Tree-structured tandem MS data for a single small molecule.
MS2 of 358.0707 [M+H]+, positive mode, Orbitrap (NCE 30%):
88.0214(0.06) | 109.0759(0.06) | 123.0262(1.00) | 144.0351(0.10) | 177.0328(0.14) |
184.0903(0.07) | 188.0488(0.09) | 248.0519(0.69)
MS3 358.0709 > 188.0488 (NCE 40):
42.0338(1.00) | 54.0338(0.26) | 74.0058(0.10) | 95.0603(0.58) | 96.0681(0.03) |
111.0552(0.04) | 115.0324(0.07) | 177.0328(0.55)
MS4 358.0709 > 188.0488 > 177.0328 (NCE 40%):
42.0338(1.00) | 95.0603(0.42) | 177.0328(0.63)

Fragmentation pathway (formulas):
C14H20N3O2S3+ -(C8H10S2)-> C6H10N3O2S+
Question: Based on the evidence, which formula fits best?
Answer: C14H19N3O2S3
Question: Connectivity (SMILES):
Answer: Cc1nc(S(=O)(=O)N2CCSC(c3cccs3)CC2)cn1C
